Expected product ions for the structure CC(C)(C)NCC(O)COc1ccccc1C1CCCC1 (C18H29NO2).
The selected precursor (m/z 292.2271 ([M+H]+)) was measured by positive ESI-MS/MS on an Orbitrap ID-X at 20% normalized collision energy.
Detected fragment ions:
57.0700,3
74.0600,10
133.0647,5
168.1021,7
201.1275,8
236.1648,100
292.2275,37
